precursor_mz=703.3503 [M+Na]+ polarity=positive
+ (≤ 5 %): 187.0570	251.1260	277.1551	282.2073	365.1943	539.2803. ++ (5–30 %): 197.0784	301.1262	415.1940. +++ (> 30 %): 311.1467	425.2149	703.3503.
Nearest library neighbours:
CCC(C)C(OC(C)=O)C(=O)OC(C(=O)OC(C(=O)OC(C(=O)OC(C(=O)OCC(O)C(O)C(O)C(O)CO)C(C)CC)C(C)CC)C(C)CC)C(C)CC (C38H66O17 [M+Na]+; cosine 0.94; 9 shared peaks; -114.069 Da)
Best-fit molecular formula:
C32H56O15
Give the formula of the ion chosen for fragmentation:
C32H56NaO15+
Annotated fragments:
425.2149 C20H34NaO8+, 415.1940 C18H32NaO9+, 311.1467 C14H24NaO6+, 301.1262 C12H22NaO7+, 197.0784 C8H14NaO4+
Ontology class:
Depsipeptides
What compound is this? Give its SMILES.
CCC(C)C(OC(C)=O)C(=O)OC(C(=O)OC(C(=O)OC(C(=O)OCC(O)C(O)C(O)C(O)CO)C(C)CC)C(C)CC)C(C)CC
Which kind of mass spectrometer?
Orbitrap ID-X, MSn scans merged into one pseudo-MS2
Energy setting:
stepped or merged NCE 20/40/45/60
